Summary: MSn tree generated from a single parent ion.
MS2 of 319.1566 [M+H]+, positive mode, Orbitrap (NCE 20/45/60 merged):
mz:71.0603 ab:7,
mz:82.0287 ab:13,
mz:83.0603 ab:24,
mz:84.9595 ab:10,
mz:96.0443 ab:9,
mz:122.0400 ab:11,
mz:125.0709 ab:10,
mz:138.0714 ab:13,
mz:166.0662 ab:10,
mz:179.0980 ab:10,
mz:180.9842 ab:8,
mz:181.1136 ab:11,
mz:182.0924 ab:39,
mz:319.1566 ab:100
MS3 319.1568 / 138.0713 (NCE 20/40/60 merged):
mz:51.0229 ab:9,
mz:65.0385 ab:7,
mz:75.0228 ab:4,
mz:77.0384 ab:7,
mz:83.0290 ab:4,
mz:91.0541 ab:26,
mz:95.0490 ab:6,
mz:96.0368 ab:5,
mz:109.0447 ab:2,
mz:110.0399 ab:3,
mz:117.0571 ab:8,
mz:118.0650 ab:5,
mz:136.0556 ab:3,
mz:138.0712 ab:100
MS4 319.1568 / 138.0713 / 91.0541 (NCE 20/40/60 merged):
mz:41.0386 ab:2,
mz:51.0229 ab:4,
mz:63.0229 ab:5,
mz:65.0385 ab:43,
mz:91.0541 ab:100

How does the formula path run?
C16H20FN4O2+, minus C8H11N3O2 gives C8H9FN+, minus CH2FN gives C7H7+
Q: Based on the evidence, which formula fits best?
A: C16H19FN4O2
Q: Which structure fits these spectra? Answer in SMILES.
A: Cn1c(N2CCN(c3ccccc3F)CC2)cc(=O)n(C)c1=O
